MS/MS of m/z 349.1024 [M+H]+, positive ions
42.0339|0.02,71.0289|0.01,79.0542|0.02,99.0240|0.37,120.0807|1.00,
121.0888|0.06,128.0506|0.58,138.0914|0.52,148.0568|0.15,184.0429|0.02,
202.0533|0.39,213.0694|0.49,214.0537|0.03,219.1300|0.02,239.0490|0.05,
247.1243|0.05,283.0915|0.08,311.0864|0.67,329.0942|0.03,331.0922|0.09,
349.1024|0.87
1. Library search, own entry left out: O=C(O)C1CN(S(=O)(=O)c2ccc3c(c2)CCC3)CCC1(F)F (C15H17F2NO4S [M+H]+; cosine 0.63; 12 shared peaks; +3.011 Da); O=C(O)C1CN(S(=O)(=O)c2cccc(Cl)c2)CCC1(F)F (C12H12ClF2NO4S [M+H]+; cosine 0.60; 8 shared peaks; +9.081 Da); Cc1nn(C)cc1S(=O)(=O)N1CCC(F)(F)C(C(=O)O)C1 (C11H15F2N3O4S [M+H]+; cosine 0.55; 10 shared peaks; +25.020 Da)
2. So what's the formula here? C14H18F2N2O4S
3. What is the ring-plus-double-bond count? 6
4. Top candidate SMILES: CN(C)c1cccc(S(=O)(=O)N2CCC(F)(F)C(C(=O)O)C2)c1
5. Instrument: Orbitrap ID-X
6. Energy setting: 20% (normalized)
